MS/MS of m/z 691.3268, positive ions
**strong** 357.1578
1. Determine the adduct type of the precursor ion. [2M+Na]+
2. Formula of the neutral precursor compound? C21H22N2O2
3. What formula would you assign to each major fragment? 357.1578 C21H22N2NaO2+
4. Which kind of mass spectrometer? Bruker timsTOF Pro 2
5. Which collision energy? 40 eV
6. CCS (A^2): 263.6
